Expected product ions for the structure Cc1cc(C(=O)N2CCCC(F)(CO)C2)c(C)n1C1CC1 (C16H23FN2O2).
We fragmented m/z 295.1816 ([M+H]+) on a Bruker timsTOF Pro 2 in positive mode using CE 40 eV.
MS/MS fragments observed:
79.0544 (15), 84.0809 (10), 87.0608 (8), 94.0653 (8), 99.0604 (9), 112.0759 (8), 122.0600 (8), 130.0667 (48), 140.0713 (8), 142.0670 (10), 160.0780 (17), 162.0922 (100)
CCS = 167.9
